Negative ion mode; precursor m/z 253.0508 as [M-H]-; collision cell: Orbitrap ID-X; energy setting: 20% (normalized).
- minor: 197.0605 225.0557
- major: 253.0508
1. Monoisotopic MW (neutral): 254.0579
2. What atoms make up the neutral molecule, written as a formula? C15H10O4
3. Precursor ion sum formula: C15H9O4-
4. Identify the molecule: 3,6-Dihydroxyflavone
5. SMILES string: O=c1c(O)c(-c2ccccc2)oc2ccc(O)cc12
